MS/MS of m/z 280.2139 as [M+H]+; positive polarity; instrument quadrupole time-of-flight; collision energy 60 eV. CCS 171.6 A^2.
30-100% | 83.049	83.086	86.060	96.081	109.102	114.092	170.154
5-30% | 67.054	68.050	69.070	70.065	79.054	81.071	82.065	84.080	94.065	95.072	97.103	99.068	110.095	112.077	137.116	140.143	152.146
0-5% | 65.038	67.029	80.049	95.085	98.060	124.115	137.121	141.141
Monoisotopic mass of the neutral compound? 279.2059. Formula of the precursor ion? C14H26N5O+. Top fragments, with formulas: 170.154 C10H20NO+; 140.143 C9H18N+; 114.092 C6H12NO+; 109.102 C8H13+; 96.081 C6H10N+; 86.060 C4H8NO+; 83.086 C6H11+; 83.049 C5H7O+. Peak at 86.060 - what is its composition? C4H8NO+. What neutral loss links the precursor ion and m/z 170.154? C4H6N4. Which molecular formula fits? C14H25N5O. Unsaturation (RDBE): 5. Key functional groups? alcohol; tertiary amine; piperidine. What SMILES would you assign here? CC(C)(C)C1CCN(Cc2nnnn2C2CC2)CC1O.
